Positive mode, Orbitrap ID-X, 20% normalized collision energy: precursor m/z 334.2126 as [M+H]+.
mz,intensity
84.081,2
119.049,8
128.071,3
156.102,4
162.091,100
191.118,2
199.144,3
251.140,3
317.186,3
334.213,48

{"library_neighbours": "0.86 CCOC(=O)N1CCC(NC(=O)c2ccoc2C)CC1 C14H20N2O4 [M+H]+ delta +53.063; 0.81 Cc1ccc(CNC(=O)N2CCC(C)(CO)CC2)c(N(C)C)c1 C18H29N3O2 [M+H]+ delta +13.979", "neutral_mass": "333.2052", "formula": "C18H27N3O3", "groups": "amide; secondary amine; carbamate; benzene ring; piperidine", "smiles": "c1cccc(C(=O)NCCNC2CCN(C(=O)OCC)CC2)c1C"}
